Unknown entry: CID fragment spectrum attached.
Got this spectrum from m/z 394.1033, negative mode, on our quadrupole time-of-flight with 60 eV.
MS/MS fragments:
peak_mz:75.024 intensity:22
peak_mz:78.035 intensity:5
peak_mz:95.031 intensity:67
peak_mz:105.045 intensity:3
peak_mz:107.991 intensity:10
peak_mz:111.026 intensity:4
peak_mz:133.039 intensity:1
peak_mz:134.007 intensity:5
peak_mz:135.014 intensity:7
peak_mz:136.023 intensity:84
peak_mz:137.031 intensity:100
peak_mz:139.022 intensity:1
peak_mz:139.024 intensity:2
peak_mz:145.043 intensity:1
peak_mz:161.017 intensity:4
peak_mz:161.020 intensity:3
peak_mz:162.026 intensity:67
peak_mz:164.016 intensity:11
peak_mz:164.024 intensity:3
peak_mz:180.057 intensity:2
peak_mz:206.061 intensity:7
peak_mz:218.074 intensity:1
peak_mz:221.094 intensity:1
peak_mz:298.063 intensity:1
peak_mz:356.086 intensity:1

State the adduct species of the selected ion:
[M-H]-
What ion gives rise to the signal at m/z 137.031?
C7H7NS-
Fragment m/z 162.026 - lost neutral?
C13H11FNO2
Neutral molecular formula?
C21H18FN3O2S
Number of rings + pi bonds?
14
Which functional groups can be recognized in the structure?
amide, benzene ring, pyridine, thiophene, aryl fluoride
Annotated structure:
O=C(Nc1sc2c(c1C(=O)NCc1cccnc1)CCC2)c1ccccc1F
